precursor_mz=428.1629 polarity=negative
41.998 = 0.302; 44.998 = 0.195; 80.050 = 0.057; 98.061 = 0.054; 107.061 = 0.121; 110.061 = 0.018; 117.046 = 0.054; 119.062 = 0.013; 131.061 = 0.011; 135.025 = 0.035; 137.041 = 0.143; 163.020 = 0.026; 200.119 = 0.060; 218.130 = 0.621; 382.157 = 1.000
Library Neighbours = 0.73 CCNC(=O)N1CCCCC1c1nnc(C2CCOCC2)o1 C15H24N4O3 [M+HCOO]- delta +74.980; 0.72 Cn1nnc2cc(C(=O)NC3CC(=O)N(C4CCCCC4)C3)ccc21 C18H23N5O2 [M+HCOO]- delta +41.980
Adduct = [M+HCOO]-
Formula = C21H22FN3O3
Fragments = 382.157 C21H21FN3O3-; 218.130 C12H16N3O-; 137.041 C8H6FO-; 107.061 C6H7N2-; 41.998 CNO-
Neutral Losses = CH2O2 (formic acid from the adduct) to 382.157
Smiles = NC(=O)C1CCN(c2ccccc2NC(=O)C2Cc3cc(F)ccc3O2)CC1
Instrument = Orbitrap ID-X, MSn scans merged into one pseudo-MS2
Collision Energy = NCE 15/20/40/60 merged
